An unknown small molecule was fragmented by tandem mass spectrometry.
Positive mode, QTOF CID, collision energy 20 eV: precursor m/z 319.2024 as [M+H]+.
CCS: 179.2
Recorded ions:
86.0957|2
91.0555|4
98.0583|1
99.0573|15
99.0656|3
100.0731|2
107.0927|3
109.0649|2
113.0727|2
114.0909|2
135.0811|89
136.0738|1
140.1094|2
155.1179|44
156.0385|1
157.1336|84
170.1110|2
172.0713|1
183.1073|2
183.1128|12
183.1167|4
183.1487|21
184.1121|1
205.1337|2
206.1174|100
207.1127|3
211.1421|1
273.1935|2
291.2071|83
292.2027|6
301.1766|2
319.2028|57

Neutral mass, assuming [M+H]+: 319.2024 - 1.0073 = 318.1951 Da.
There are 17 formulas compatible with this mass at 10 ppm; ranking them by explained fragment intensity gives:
C11H26N8OS +0.3 ppm, 90%
C18H26N2O3 +2.5 ppm, 90%
C11H23FN8O2 +7.3 ppm, 76%
C13H27ClN6O +5.1 ppm, 71%
C12H27N6O2P +5.7 ppm, 70%
Parsimony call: C18H26N2O3 (+2.5 ppm, RDBE 7) beats C11H26N8OS, which covers the fragments equally but needs more heteroatom kinds.
Fragments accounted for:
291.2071 C17H27N2O2+, loss of carbon monoxide (CO)
206.1174 C12H16NO2+, loss of C6H11NO
183.1487 C10H19N2O+, loss of C8H8O2
157.1336 C8H17N2O+, loss of C10H10O2
155.1179 C8H15N2O+, loss of C10H12O2
135.0811 C9H11O+, loss of C9H16N2O2
99.0573 C4H7N2O+, loss of C14H20O2
Verdict: CCCCC1C(=O)NCCN1C(=O)C(C)Oc1cccc(C)c1 (formula C18H26N2O3).
